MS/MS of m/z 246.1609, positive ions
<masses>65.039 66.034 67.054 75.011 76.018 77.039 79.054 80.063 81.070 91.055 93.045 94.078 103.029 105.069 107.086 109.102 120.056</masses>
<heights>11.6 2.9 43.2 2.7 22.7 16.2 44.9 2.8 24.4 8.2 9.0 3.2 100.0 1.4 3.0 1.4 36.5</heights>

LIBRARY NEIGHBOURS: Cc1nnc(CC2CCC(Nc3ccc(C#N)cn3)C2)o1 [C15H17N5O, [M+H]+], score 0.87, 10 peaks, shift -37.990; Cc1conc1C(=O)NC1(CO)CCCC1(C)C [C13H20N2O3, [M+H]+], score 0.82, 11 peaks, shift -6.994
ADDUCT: [M+H]+
FORMULA: C14H19N3O
FRAGMENTS: 120.056 C6H6N3+; 103.029 C6H3N2+; 81.070 C6H9+; 79.054 C6H7+; 77.039 C6H5+; 76.018 C5H2N+; 67.054 C5H7+; 65.039 C5H5+
SMILES: C(CO)C1CCCCC1Nc1ccc(C#N)cn1
INSTRUMENT: Bruker timsTOF Pro 2
COLLISION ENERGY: 60 eV
CCS: 161.0
